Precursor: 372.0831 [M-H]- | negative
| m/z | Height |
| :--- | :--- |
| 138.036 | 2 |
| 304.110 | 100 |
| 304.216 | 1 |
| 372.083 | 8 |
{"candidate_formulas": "C15H17F2N3O4S (-1.1 ppm), C9H16F5N3O7 (-1.2 ppm), C15H20ClF4NOS (+3.6 ppm); 127 CHNOPSFCl formulas within 10 ppm", "formula": "C15H17F2N3O4S", "precursor_ion": "C15H16F2N3O4S-", "groups": "sulfonamide; benzene ring; aryl fluoride", "smiles": "Cc1noc(C2CCC(CNS(=O)(=O)Cc3ccc(F)cc3F)O2)n1", "instrument": "Bruker timsTOF Pro 2", "collision_energy": "20 eV", "ccs": "182.7"}
